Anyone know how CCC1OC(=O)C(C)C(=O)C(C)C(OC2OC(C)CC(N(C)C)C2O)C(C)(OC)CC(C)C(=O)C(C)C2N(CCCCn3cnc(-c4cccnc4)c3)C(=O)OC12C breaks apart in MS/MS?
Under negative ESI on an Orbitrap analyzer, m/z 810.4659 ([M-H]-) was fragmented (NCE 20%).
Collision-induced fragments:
30-100%: [635.3477 810.4714]
5-30%: [85.0290 140.0846 155.1079 259.1207 297.1711 349.2392]
